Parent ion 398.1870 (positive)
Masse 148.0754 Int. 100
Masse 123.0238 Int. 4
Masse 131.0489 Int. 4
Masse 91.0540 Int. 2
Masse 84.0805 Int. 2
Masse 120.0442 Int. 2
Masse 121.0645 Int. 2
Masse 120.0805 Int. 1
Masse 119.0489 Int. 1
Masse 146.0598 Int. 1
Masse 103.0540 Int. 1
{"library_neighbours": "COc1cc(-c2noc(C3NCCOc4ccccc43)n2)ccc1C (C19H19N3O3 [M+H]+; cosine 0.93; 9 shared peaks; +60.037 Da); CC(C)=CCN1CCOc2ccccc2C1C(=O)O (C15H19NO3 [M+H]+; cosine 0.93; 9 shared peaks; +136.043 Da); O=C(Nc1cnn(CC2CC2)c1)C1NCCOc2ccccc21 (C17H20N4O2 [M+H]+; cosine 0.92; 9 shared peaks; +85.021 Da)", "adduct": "[M+H]+", "neutral_mass": "397.1802", "candidate_formulas": "C20H26F3N3S (-0.6 ppm), C14H25F6N3O3 (-0.7 ppm), C22H24FN3O3 (-1.1 ppm), C14H26ClF2N7O2 (-1.8 ppm), C15H29FN3O6P (+4.8 ppm); 43 CHNOPSFCl formulas within 5 ppm", "formula": "C22H24FN3O3", "fragments": "148.0754 C9H10NO+; 131.0489 C9H7O+; 123.0238 C7H4FO+", "smiles": "O=C(NC1CCN(C(=O)C2NCCOc3ccccc32)CC1)c1ccc(F)cc1", "instrument": "Orbitrap ID-X", "collision_energy": "60% (normalized)"}
